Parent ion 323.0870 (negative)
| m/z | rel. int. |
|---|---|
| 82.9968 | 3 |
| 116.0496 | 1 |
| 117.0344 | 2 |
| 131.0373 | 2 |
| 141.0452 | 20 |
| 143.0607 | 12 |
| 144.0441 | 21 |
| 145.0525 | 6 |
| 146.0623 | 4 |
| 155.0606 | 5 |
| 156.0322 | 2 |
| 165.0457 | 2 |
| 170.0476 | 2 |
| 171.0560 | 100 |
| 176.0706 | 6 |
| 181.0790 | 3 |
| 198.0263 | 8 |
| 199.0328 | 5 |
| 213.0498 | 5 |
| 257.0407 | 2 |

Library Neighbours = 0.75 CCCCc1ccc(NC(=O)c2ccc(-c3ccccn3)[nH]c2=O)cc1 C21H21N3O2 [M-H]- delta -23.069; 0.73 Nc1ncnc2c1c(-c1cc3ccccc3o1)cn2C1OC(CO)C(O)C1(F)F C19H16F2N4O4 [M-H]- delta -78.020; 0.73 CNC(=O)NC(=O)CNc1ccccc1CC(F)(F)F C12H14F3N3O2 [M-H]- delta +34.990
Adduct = [M-H]-
Neutral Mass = 324.0944
Formula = C15H17FN2O3S
Rdbe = 8
Name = 2-(2-fluorophenyl)-N-[4-(2-hydroxyethyl)-1,3-thiazol-2-yl]-2-methoxypropanamide
Smiles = COC(C)(C(=O)Nc1nc(CCO)cs1)c1ccccc1F
Instrument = Bruker timsTOF Pro 2
Collision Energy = 60 eV
Ccs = 176.4
